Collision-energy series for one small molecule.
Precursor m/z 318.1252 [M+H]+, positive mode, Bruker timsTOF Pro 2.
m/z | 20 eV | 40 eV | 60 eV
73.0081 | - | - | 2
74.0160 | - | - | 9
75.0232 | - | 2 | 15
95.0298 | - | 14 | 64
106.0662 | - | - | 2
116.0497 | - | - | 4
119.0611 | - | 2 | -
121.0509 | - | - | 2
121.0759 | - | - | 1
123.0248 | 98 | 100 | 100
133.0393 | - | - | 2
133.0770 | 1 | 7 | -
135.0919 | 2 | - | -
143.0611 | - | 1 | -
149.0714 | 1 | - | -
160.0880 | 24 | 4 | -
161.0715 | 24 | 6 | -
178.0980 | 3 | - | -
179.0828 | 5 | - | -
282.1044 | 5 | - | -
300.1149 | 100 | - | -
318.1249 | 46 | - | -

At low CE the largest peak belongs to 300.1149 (C16H15FN3O2+); by high CE, 123.0248 (C7H4FO+) is largest.
- Main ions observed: 300.1149 C16H15FN3O2+, 161.0715 C9H9N2O+, 123.0248 C7H4FO+, 95.0298 C6H4F+, 75.0232 C6H3+
- Which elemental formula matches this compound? C16H16FN3O3
- Canonical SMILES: c1cccc(C(=O)N2CCCCC2c2[nH]ncc2C(=O)O)c1F
